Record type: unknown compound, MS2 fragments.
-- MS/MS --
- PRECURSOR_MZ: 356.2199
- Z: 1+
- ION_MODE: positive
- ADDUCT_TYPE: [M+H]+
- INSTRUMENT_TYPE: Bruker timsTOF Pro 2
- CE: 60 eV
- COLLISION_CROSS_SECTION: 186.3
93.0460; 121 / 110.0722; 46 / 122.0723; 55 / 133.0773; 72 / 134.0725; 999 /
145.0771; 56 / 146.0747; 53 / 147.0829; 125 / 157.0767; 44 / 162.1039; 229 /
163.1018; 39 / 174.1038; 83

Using [M+H]+, the arithmetic 356.2199 - 1.0073 gives 355.2126 Da for M.
Candidate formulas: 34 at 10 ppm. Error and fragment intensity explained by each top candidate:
C18H25N7O +1.6 ppm, 100%
C15H26FN7O2 -1.6 ppm, 98%
C16H30N5O2P -3.1 ppm, 98%
C15H29N7OS -7.9 ppm, 98%
C18H30FN3OS +9.2 ppm, 98%
Coverage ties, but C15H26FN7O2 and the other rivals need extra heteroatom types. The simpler C18H25N7O is right (+1.6 ppm; RDBE 10).
Observed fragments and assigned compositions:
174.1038 C10H12N3+, loss of C8H14N4O
162.1039 C9H12N3+, loss of C9H14N4O
134.0725 C7H8N3+, loss of C11H18N4O
133.0773 C8H9N2+, loss of C10H17N5O
93.0460 C5H5N2+, loss of C13H21N5O
It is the C18H25N7O compound drawn as Cc1cnc(NC2CCN(c3nc(C(=O)N(C)C)nc(C)c3C)C2)nc1.
